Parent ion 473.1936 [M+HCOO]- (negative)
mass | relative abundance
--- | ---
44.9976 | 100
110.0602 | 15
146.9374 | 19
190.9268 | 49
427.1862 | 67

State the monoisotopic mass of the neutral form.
428.1961
What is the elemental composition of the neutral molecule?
C24H24N6O2
Top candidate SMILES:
Cc1ccc(CNC(=O)CCc2nnc3c4cc(-c5ccc(C)c(C)c5)nn4ccn23)o1
MS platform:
Orbitrap ID-X
CE:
NCE 20
